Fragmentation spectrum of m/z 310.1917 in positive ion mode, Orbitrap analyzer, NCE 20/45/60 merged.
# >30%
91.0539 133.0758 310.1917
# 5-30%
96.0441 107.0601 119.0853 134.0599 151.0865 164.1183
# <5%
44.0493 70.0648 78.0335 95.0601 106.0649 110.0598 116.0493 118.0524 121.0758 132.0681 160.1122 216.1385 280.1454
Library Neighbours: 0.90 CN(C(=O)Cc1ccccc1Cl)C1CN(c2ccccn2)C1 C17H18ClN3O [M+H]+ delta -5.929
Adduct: [M+H]+
Formula: C19H23N3O
Fragments: 151.0865 C8H11N2O+, 133.0758 C8H9N2+, 119.0853 C9H11+, 107.0601 C6H7N2+, 91.0539 C7H7+
Smiles: c1ccnc(N2CC(N(C)C(=O)C(CC)c3ccccc3)C2)c1
